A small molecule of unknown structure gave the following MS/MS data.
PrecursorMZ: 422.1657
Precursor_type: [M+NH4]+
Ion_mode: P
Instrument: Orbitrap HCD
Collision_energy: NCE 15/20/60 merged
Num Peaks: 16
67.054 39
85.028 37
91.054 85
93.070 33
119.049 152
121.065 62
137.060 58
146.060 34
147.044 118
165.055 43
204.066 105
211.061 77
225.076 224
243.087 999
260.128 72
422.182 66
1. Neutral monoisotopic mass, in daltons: 404.1319
2. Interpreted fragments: 243.087 C11H15O6+, 225.076 C11H13O5+, 211.061 C10H11O5+, 147.044 C9H7O2+, 137.060 C8H9O2+, 121.065 C8H9O+, 119.049 C8H7O+, 91.054 C7H7+
3. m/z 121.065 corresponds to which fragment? C8H9O+
4. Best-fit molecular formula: C17H24O11
5. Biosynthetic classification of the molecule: Terpenoids; Monoterpenoids
6. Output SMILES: COC(=O)C1=COC(OC2OC(CO)C(O)C(O)C2O)C2C(C(=O)O)CCC12
7. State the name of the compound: 11-Methylforsythide
